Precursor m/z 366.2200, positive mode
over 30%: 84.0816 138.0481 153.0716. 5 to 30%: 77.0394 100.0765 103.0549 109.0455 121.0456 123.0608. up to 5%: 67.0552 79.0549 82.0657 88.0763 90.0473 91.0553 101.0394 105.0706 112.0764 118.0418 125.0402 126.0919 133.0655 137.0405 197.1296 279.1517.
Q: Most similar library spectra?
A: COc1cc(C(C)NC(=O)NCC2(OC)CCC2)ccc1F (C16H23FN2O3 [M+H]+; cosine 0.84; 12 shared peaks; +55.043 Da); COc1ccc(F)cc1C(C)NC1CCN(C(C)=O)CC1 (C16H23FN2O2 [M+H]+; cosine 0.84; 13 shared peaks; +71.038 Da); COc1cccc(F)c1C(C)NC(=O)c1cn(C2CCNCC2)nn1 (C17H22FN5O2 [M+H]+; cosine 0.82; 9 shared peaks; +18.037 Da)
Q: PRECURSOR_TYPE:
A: [M+H]+
Q: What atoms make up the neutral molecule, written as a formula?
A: C19H28FN3O3
Q: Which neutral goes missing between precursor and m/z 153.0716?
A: C10H19N3O2
Q: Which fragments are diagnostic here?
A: 109.0455 = fluorobenzyl, 100.0765 = methylene-morpholinium
Q: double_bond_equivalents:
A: 7
Q: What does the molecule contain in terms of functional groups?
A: methoxy; tertiary amine; urea; benzene ring; morpholine; pyrrolidine; aryl fluoride
Q: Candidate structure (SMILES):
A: COc1ccc(CCNC(=O)N2CCCC2CN2CCOCC2)cc1F
Q: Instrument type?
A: Bruker timsTOF Pro 2
Q: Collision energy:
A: 60 eV
